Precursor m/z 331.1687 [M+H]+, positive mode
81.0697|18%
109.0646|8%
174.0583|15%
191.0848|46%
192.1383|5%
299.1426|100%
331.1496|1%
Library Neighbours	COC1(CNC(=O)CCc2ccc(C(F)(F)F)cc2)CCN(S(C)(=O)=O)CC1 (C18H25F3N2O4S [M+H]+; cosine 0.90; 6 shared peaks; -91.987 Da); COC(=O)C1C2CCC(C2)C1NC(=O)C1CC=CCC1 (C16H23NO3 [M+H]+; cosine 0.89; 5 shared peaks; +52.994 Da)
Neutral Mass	330.1613
Formula	C15H26N2O4S
Precursor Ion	C15H27N2O4S+
Neutral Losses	CH4O (methanol) to 299.1426
Rdbe	4
Groups	amide; methoxy; sulfonamide; piperidine
Smiles	COC1(CNC(=O)C2CC=CCC2)CCN(S(C)(=O)=O)CC1
Instrument	Orbitrap ID-X
Collision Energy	NCE 20
